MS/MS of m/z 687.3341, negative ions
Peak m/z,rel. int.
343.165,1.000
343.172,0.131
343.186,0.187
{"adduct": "[2M-H]-", "formula": "C17H23F3N2O2", "instrument": "Bruker timsTOF Pro 2", "collision_energy": "40 eV", "ccs": "259.1"}
